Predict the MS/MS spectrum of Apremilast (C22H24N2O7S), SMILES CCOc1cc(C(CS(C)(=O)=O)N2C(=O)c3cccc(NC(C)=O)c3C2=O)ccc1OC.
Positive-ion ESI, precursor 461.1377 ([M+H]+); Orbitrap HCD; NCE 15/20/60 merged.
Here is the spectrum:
strong, 30-100%:
257.0838 [C12H17O4S+],178.0987 [C11H14O2+],150.0671 [C9H10O2+],135.0437 [C8H7O2+]
weak, 0-5%:
188.0577,107.0487 [C7H7O+]
